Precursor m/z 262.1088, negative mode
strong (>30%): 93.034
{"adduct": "[M-H]-", "formula": "C14H17NO4", "fragments": "93.034 C6H5O-", "rdbe": "7", "smiles": "O=C(O)C(=O)N1CCCC(COc2ccccc2)C1", "instrument": "Bruker timsTOF Pro 2", "collision_energy": "40 eV", "ccs": "177.6"}
